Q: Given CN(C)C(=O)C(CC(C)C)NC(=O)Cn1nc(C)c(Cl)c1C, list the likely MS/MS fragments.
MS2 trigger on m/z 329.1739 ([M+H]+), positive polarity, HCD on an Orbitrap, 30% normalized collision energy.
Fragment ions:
# S (> 30 %)
256.1212 [C12H19ClN3O+]	143.0368 [C6H8ClN2+]
# M (5–30 %)
46.0649 [C2H8N+]
# W (≤ 5 %)
179.0617	178.1342	171.0319 [C7H8ClN2O+]
